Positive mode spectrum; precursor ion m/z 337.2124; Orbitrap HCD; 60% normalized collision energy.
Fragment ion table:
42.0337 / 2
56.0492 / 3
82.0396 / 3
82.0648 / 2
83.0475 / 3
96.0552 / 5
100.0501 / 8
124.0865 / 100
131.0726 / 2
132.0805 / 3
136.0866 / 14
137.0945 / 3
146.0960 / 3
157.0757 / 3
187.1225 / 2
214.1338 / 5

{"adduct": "[M+H]+", "formula": "C19H24N6", "smiles": "C1CCc2nnc(CNc3cnn(-c4cc(C)ccc4C)c3C)n2C1"}
